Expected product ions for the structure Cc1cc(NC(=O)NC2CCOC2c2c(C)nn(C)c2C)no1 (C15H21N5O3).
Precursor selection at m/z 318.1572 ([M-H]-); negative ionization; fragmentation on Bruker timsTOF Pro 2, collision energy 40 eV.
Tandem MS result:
large [above 30% of base peak]: [82.0299, 139.0383]
medium [5-30%]: [97.0432]
small [below 5%]: [97.0273, 276.1458, 318.1533]
Ion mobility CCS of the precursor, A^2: 180.2
